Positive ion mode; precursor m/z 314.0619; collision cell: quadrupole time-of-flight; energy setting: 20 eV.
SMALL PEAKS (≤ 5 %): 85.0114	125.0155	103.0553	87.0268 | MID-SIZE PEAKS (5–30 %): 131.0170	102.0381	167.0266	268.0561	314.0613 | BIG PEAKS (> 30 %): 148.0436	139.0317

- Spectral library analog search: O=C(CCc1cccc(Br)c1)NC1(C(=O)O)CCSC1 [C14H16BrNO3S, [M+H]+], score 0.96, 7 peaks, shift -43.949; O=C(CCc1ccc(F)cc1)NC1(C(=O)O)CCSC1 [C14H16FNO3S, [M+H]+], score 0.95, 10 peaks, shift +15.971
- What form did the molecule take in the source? [M+H]+
- Which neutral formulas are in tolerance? C14H16ClNO3S (+2.2 ppm), C15H8F5NO (+6.4 ppm), C17H12FNO2S (-8.5 ppm); 69 CHNOPSFCl formulas within 10 ppm
- Which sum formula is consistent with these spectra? C14H16ClNO3S
- Major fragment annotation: 268.0561 C13H15ClNOS+; 167.0266 C9H8ClO+; 148.0436 C5H10NO2S+; 139.0317 C8H8Cl+; 131.0170 C5H7O2S+; 102.0381 C4H8NS+
- Top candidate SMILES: O=C(CCc1ccccc1Cl)NC1(C(=O)O)CCSC1
